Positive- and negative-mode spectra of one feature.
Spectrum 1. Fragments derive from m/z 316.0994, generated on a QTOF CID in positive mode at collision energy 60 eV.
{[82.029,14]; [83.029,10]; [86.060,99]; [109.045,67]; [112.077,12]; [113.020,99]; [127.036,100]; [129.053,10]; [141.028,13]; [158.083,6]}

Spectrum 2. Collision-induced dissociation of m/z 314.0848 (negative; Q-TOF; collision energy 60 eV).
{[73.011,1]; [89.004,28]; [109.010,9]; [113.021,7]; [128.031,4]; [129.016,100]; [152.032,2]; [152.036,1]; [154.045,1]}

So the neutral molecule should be 315.0921 from 316.0994 as [M+H]+, 315.0921 from 314.0848 as [M-H]-.
- Identify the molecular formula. C14H15F2NO5
- What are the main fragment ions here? from the [M-H]- precursor, 129.016 C6H3F2O-; 113.021 C6H3F2-
- SMILES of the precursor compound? C1(C(=O)O)CN(C(=O)C(C)Oc2ccc(F)c(F)c2)CCO1
